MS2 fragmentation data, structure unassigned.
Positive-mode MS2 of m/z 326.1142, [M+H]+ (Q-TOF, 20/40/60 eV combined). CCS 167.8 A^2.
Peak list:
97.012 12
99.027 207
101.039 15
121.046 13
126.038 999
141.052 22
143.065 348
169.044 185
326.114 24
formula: C15H17F2N3OS
groups: urea, benzene ring, thiazole, aryl fluoride
smiles: CCc1cnc(CNC(=O)NCCc2cc(F)cc(F)c2)s1
